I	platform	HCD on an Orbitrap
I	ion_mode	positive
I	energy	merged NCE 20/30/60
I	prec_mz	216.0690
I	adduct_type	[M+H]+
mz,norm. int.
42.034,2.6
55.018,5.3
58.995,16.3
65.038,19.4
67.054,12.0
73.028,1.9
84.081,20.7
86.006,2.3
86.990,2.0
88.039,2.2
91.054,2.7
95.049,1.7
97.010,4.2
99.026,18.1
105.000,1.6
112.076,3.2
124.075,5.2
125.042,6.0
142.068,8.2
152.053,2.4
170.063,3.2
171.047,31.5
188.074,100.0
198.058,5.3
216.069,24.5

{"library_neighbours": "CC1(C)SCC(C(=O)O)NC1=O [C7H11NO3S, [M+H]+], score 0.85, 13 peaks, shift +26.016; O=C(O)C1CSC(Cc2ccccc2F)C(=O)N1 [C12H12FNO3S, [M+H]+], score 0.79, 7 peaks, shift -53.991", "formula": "C9H13NO3S", "fragments": "188.074 C8H14NO2S+, 171.047 C8H11O2S+, 142.068 C7H12NS+, 99.026 C5H7S+, 84.081 C5H10N+, 67.054 C5H7+, 65.038 C5H5+, 58.995 C2H3S+", "rdbe": "4", "smiles": "O=C(O)C1CSC2(CCCC2)C(=O)N1", "name": "(8S)-10-OXO-6-THIA-9-AZASPIRO[4.5]DECANE-8-CARBOXYLIC ACID"}
